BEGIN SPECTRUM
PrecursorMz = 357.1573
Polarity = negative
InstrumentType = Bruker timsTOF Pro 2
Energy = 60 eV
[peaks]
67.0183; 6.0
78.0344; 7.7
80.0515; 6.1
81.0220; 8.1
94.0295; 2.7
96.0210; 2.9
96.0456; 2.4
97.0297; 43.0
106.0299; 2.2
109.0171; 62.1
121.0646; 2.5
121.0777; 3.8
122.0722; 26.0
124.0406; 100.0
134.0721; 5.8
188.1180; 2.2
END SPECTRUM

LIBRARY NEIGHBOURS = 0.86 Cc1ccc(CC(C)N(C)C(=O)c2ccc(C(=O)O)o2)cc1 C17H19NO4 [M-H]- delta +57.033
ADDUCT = [M-H]-
CANDIDATE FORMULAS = C18H22N4O4 (+1.3 ppm), C18H23ClN6 (-7.5 ppm), C14H32ClN2O2PS (+9.8 ppm); 67 CHNOPSFCl formulas within 10 ppm
FORMULA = C18H22N4O4
PRECURSOR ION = C18H21N4O4-
FRAGMENTS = 124.0406 C6H6NO2-; 122.0722 C6H8N3-; 97.0297 C5H5O2-; 80.0515 C5H6N-; 78.0344 C5H4N-
GROUPS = carboxylic acid; amide; piperidine; furan; pyrimidine
SMILES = C(=O)(O)c1ccc(C(=O)N(C)C2CCN(c3cc(C)nc(C)n3)CC2)o1
